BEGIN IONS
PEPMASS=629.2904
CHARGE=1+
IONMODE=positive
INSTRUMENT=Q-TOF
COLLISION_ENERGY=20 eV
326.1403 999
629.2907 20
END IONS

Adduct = [2M+Na]+
Formula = C14H25NO4S
